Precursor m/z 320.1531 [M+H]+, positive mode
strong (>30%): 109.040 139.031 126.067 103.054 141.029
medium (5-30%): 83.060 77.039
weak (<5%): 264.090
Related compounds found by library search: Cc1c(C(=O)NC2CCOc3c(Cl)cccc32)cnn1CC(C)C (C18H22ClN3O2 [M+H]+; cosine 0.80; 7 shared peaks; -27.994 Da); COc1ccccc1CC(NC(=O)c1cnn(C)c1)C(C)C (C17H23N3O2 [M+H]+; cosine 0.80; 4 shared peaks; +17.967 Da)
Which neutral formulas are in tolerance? C17H22ClN3O (+2.1 ppm), C15H21N5OS (-2.7 ppm), C18H25NS2 (+9.3 ppm), C10H21N7O3S (+9.9 ppm); 34 CHNOPSFCl formulas within 10 ppm
Deduce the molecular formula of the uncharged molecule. C17H22ClN3O
Can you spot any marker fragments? 77.039 = phenyl
Substructures: amide, benzene ring, pyrazole, aryl chloride
Suggested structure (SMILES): Cc1c(C(=O)NC(C)c2cccc(Cl)c2)cnn1C(C)(C)C
MS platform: Bruker timsTOF Pro 2
CE: 40 eV
Collision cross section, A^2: 182.1
